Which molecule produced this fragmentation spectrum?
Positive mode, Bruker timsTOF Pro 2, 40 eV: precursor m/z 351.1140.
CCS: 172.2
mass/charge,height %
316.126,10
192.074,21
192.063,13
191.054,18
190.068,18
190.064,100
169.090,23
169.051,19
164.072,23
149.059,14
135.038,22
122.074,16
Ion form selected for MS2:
[M+Na]+
Monoisotopic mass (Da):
328.1257
Q: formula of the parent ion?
C15H21FN2NaO3S+
Major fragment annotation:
316.126 C14H21FN2O3S+, 190.064 C9H10FNNaO+
Which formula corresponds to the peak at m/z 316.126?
C14H21FN2O3S+
Neutral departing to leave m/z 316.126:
CNa
Which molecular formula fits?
C15H21FN2O3S
Double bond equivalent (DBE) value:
6
What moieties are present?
amide, sulfonamide, benzene ring, pyrrolidine, aryl fluoride
Tentative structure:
CCCS(=O)(=O)N1CCCC1C(=O)NCc1ccc(F)cc1
